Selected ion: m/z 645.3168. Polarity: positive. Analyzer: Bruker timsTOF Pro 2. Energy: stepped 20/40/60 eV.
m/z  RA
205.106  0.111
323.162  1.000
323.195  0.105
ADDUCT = [2M+H]+
FORMULA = C17H18N6O
FRAGMENTS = 323.162 C17H19N6O+
SMILES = Nc1ccc(C2CCCN2C(=O)Cn2ncc3ccccc32)nn1
